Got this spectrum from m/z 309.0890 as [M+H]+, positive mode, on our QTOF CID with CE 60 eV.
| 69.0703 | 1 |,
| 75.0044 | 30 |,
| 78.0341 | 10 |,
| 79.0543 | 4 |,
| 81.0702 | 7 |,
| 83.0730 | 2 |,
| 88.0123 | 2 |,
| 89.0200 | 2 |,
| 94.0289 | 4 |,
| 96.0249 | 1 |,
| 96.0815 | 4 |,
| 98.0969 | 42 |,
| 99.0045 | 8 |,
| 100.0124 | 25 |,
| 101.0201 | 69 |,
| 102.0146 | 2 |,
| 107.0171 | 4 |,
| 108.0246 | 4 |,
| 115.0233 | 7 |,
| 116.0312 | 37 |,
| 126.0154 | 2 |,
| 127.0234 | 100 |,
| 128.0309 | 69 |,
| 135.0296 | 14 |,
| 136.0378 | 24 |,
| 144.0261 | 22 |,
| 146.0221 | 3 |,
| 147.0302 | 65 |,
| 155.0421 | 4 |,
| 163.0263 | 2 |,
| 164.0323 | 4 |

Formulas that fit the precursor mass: C15H17O5P (+1.2 ppm), C12H15F3N2O2S (+3.5 ppm), C17H13ClN4 (-3.7 ppm), C7H16ClF3N6S (+6.3 ppm), C22H12O2 (-6.5 ppm); 65 CHNOPSFCl formulas within 10 ppm
MolecularFormula: C12H15F3N2O2S
Annotate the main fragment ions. 128.0309 C6H4F2N+; 98.0969 C6H12N+; 78.0341 C5H4N+
The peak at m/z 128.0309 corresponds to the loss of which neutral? C6H12FNO2S
SMILES: CC1CN(S(=O)(=O)c2ccc(C(F)(F)F)nc2)CC1C
